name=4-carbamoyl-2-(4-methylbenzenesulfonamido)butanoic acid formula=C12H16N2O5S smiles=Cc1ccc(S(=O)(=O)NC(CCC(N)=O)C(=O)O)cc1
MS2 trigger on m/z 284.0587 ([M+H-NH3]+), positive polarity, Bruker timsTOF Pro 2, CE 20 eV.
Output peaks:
m/e           I(rel) (%)    assignment
=========================================
91.054        100           C7H7+
155.017       95            C7H7O2S+
84.044        40            C4H6NO+
157.013       6
238.054       2             C11H12NO3S+
Ion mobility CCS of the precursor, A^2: 163.8
